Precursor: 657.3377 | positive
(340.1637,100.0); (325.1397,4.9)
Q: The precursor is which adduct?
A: [2M+Na]+
Q: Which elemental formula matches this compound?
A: C17H23N3O3
Q: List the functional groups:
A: alcohol; methoxy; urea; benzene ring; indole; pyrrolidine
Q: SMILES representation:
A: COc1cccc2[nH]cc(CCNC(=O)N3CCC(CO)C3)c12
Q: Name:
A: 3-(hydroxymethyl)-N-[2-(4-methoxy-1H-indol-3-yl)ethyl]pyrrolidine-1-carboxamide
Q: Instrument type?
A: Bruker timsTOF Pro 2
Q: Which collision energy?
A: 20/40/60 eV combined
Q: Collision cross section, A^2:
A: 240.6
